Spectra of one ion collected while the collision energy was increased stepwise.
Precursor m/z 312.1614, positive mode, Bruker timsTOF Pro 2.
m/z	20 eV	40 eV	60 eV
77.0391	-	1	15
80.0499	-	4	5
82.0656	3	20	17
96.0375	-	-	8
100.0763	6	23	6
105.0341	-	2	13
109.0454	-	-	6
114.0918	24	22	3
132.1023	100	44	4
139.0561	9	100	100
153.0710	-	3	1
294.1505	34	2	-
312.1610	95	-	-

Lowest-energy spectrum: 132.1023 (C6H14NO2+) on top. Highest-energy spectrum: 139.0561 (C8H8FO+) on top.
Question: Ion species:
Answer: [M+H]+
Question: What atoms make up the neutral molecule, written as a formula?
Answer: C16H22FNO4
Question: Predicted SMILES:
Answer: COc1ccc(CCC(=O)N2CC(OC)CC2CO)cc1F
